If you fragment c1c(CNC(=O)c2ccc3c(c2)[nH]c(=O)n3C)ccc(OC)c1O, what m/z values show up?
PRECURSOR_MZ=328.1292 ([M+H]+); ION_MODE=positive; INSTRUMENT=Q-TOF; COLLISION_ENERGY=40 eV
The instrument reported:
175.0504 13 C9H7N2O2+
147.0555 3 C8H7N2O+
137.0602 100 C8H9O2+
122.0368 16
94.0417 6
CCS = 183.3
